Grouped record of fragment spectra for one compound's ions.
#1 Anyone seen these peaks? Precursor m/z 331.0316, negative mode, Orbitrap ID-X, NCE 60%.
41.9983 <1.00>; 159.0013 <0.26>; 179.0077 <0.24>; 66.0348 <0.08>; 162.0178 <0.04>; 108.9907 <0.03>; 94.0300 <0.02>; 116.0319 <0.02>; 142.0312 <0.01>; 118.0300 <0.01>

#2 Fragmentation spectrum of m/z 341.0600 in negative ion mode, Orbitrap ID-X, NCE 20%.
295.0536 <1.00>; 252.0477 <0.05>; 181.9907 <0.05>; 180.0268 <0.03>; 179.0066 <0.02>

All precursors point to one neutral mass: 296.0622 from 331.0316 as [M+Cl]-, 296.0618 from 341.0600 as [M+HCOO]-.
1. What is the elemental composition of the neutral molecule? C10H11F3N2O5
2. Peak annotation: from the [M+HCOO]- precursor, 295.0536 C10H10F3N2O5-, 252.0477 C9H9F3NO4-
3. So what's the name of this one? Trifluridine
4. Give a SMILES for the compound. O=c1[nH]c(=O)n(C2CC(O)C(CO)O2)cc1C(F)(F)F
